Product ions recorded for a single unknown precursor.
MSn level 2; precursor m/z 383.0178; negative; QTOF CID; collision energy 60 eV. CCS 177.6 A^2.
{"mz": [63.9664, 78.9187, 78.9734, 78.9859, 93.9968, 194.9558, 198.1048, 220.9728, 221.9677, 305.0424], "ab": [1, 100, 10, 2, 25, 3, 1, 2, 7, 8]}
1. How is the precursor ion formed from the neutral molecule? [M-H]-
2. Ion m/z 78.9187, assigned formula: Br-
3. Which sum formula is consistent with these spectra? C14H17BrN4O2S
4. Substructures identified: aniline nitrogen; sulfonamide; benzene ring; piperidine; pyrimidine; aryl bromide
5. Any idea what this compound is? 6-bromo-N-(1-methanesulfonylpiperidin-3-yl)quinazolin-4-amine
6. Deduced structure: C1CCN(S(C)(=O)=O)CC1Nc1ncnc2ccc(Br)cc12
